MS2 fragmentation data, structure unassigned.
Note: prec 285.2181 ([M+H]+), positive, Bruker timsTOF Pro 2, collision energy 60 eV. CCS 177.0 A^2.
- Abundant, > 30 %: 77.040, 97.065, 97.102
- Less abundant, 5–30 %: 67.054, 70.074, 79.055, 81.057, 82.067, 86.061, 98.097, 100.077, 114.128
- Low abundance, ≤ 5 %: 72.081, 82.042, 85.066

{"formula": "C15H28N2O3", "groups": "amide; alcohol; secondary amine", "smiles": "C1CC(NC(=O)CNC2(CO)CCOCC2)CCC1C"}
